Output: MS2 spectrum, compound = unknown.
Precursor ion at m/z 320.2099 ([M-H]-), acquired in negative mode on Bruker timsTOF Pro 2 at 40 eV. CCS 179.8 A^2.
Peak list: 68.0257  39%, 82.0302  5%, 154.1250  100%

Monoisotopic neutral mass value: 321.2165. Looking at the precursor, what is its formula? C16H26N5O2-. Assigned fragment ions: 154.1250 C9H16NO-; 82.0302 C4H4NO-; 68.0257 C2H2N3-. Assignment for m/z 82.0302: C4H4NO-. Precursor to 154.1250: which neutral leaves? C7H10N4O. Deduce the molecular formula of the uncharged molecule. C16H27N5O2. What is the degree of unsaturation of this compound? 6. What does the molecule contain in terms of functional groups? amide, alcohol, tertiary amine, pyrrolidine. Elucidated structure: CC1CCC(NC(=O)CN2CCC(O)(Cn3ccnn3)C2)CC1.
